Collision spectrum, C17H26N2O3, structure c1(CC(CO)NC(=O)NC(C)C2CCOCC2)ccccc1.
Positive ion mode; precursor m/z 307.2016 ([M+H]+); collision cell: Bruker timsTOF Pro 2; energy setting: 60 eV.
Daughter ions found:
77.040	27	C6H5+
91.055	999	C7H7+
95.086	56	C7H11+
105.070	68	C8H9+
115.055	111	C9H7+
117.070	112	C9H9+
